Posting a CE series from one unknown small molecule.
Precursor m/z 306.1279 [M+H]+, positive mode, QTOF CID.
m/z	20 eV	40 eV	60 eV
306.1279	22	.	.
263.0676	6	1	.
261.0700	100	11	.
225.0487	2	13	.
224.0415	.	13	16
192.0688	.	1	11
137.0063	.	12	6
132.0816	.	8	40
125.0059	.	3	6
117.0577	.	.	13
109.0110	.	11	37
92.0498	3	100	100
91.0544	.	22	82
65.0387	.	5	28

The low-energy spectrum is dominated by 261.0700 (C13H13N2O2S+), the high-energy spectrum by 92.0498 (C6H6N+).
{"fragments": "261.0700 C13H13N2O2S+, 225.0487 C13H9N2S+, 224.0415 C13H8N2S+, 137.0063 C7H5OS+, 117.0577 C8H7N+, 109.0110 C6H5S+, 92.0498 C6H6N+, 91.0544 C7H7+", "formula": "C15H19N3O2S", "smiles": "CN(C)S(=O)(=O)c1ccccc1CNCc1ccccn1"}
